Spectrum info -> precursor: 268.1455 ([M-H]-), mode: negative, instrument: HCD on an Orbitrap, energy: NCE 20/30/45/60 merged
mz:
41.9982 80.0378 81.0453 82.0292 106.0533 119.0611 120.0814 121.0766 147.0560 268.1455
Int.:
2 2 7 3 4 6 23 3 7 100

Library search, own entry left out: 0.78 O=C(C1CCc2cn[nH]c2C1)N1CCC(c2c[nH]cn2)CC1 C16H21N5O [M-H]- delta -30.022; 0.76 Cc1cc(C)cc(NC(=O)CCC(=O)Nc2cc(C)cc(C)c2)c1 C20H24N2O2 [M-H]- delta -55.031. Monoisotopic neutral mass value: 269.1528. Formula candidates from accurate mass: C16H19N3O (-0.1 ppm), C8H21ClFN7 (-1.2 ppm), C8H23N5O3S (+2.3 ppm), C13H20FN3O2 (-4.4 ppm), C11H19F4N3 (+4.7 ppm). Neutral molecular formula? C16H19N3O. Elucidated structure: Cc1cc(NC(=O)C2CC2c2cncn2C)ccc1C.
